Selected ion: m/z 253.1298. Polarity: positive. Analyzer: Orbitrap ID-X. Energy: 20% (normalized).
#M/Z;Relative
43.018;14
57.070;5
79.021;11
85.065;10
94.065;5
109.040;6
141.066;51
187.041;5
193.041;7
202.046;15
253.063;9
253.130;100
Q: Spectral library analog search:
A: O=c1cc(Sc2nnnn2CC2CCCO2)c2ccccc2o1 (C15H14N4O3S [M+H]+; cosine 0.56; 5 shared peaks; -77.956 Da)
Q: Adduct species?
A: [M+H]+
Q: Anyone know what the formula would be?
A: C11H16N4O3
Q: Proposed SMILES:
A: CC1(Cn2cc(C(=O)NC3COC3)nn2)COC1
